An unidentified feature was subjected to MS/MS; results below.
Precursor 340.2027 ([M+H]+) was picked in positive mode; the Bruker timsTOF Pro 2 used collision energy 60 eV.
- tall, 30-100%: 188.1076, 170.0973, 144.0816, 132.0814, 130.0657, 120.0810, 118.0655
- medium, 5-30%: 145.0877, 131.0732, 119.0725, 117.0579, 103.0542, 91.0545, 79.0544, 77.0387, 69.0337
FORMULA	C20H25N3O2
SMILES	CC(NCc1noc2c1CCCC2)c1cccc(N2CCCC2=O)c1
